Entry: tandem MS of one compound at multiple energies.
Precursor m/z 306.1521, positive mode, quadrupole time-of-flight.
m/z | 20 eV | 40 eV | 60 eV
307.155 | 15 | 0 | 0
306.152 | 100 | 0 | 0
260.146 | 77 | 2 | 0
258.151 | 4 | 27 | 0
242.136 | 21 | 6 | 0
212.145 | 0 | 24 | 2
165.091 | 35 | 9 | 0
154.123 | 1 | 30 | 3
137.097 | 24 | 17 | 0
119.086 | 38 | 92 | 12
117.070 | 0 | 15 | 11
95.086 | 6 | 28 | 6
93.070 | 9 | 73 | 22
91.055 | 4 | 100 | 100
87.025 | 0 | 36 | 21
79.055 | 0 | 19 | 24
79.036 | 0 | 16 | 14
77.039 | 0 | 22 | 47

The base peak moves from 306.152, C14H22F2NO4+, at the lowest energy to 91.055, C7H7+, at the highest.
1. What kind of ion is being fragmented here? [M+H]+
2. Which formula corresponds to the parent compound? C14H21F2NO4
3. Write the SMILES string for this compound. N1(C(=O)C(F)(F)CC)CCC(C2CCC(C(=O)O)O2)CC1
